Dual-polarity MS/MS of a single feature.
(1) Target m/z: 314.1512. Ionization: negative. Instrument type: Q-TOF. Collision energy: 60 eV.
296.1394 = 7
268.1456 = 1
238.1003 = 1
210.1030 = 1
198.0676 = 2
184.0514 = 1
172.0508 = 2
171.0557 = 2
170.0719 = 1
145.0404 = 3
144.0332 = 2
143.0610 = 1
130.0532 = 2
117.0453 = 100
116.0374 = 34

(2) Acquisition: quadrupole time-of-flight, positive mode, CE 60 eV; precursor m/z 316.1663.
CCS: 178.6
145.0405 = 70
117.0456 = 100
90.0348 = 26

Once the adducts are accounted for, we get 315.1585 from 314.1512 as [M-H]-, 315.1590 from 316.1663 as [M+H]+.
What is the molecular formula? C17H21N3O3. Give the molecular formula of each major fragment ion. from the [M+H]+ precursor, 145.0405 C8H5N2O+, 117.0456 C7H5N2+, 90.0348 C6H4N+. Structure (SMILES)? O=C(c1cc2cccnc2[nH]1)N1CC(O)CC2(CCOCC2)C1.
